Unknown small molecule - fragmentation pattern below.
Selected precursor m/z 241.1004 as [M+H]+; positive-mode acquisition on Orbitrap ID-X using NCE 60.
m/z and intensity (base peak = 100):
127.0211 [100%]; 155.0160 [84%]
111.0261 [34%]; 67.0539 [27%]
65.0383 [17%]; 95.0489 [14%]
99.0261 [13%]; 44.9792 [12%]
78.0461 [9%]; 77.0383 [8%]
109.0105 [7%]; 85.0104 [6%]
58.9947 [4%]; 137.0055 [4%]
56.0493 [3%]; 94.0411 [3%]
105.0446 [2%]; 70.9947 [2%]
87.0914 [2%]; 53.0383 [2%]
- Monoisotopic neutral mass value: 240.0932
- Annotated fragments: 155.0160 C7H7O2S+; 127.0211 C6H7OS+; 111.0261 C6H7S+; 109.0105 C6H5S+; 99.0261 C5H7S+; 85.0104 C4H5S+; 67.0539 C5H7+; 65.0383 C5H5+
- m/z 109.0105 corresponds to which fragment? C6H5S+
- How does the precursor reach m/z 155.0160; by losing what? C4H10N2
- So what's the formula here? C11H16N2O2S
- Ring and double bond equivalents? 5
- Connectivity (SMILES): Cc1cc(C(=O)O)sc1CN1CCNCC1
